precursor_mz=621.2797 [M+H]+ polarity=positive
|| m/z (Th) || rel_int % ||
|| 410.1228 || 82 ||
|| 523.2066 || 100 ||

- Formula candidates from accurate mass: C33H35F3N6O3 (+0.2 ppm), C26H38FN10O5P (-3.9 ppm), C39H41FN2S2 (+4.7 ppm); 318 CHNOPSFCl formulas within 5 ppm
- Formula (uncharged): C33H35F3N6O3
- Elemental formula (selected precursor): C33H36F3N6O3+
- Neutral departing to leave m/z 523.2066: C6H10O
- Which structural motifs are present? amide, alcohol, benzene ring, imidazole, pyrazole, trifluoromethyl
- Compound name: IRAK inhibitor 4
- Compound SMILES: CC(C)CCNC(=O)c1ccc2c(c1)nc(Nc1n[nH]c3ccc(-c4ccccc4OC(F)(F)F)cc13)n2C1CCC(O)CC1
- Instrument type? Orbitrap ID-X
- Which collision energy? NCE 45
